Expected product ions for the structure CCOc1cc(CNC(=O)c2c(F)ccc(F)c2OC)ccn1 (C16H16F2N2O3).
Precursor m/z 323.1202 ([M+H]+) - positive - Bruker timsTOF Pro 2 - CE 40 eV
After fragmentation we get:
80.0498=3 C5H6N+; 123.0562=6; 124.0636=3 C6H8N2O+; 156.0026=10 C7H2F2O2+; 171.0261=100 C8H5F2O2+
CCS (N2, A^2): 172.4
